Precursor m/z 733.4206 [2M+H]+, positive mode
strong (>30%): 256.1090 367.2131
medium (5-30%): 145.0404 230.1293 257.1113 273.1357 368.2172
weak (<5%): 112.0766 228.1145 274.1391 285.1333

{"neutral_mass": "366.2056", "formula": "C21H26N4O2", "smiles": "C1(c2nc(-c3ccccc3)no2)CCN(C(=O)NCCC2=CCCC2)CC1", "instrument": "Bruker timsTOF Pro 2", "collision_energy": "stepped 20/40/60 eV", "ccs": "270.9"}
